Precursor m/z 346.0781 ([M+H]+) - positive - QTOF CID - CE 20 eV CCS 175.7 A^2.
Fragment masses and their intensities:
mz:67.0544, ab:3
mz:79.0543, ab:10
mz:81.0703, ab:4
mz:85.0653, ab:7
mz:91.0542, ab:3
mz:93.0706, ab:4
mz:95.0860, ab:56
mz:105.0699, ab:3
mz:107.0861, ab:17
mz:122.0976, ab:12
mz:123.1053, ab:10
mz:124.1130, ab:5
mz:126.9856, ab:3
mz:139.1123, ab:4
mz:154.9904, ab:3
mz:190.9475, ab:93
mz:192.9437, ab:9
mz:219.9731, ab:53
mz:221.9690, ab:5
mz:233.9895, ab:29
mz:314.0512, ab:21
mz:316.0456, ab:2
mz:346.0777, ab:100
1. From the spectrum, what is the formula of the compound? C14H19NO5S2
2. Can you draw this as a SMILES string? COCC1(C2CCC2)CN(S(=O)(=O)c2csc(C(=O)O)c2)C1
